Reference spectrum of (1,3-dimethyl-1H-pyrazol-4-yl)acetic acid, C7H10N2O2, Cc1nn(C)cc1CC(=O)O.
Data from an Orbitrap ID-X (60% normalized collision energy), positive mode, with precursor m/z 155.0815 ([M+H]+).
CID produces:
mz: [42.0337, 56.0492, 68.0491, 69.0444, 69.0569, 82.0648, 95.0236, 95.0600, 109.0756, 113.0342]
intensity: [336, 62, 999, 64, 176, 69, 290, 57, 828, 190]
